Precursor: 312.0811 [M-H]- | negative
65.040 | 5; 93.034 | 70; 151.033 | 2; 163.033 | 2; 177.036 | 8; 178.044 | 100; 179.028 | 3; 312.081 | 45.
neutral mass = 313.0885
formula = C16H15N3O2S
smiles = Cc1cc(C)c2sc(NC(=O)COc3ccccc3)nc2n1
instrument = Orbitrap ID-X, MSn scans merged into one pseudo-MS2
collision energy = merged NCE 20/40/45/60
